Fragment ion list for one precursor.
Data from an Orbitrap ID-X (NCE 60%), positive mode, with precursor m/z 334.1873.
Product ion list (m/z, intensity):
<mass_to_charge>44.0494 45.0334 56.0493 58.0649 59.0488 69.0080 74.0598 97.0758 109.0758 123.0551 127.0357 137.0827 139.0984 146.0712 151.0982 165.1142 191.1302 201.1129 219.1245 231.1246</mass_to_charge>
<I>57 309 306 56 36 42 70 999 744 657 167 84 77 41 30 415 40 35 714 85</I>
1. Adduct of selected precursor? [M+H]+
2. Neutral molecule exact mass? 333.1801
3. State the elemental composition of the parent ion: C16H24N5O3+
4. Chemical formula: C16H23N5O3
5. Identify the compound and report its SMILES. c1(C)cc(C)nn1-c1nc(CC)cc(=O)n1CC(=O)NCCOC
